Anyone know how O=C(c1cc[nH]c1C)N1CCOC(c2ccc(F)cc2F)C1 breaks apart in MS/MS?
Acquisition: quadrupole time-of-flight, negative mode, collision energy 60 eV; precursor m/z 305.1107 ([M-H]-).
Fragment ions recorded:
146.0407 134 C9H5FN-
134.0409 101 C8H5FN-
126.0342 193
121.0090 29 C7H2FO-
119.0292 21 C8H4F-
113.0208 224 C6H3F2-
105.0451 24 C6H5N2-
93.0145 999 C6H2F-
84.0449 32 C4H6NO-
80.0500 167 C5H6N-
73.0080 105 C6H-
CCS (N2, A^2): 172.0
